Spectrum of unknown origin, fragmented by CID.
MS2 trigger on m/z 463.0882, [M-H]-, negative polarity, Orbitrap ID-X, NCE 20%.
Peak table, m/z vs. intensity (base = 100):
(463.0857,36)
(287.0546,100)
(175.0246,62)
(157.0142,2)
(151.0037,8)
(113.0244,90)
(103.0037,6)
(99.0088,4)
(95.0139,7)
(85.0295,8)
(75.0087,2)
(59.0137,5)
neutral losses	C6H8O6 (an anhydro-hexuronic acid) to 287.0546
formula	C21H20O12
name	Eriodictyol 7-O-glucuronide
smiles	O=C1CC(c2ccc(O)c(O)c2)Oc2cc(OC3OC(C(=O)O)C(O)C(O)C3O)cc(O)c21
reported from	Chrysanthemum x morifolium, Chrysanthemum indicum
